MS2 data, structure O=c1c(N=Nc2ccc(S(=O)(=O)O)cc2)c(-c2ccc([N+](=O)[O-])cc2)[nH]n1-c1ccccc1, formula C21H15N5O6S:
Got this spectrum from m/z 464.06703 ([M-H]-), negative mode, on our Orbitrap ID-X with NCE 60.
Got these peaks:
79.95706:5 107.03738:28 117.04559:15 142.04111:3 155.98861:7 170.99953:100 265.07229:3
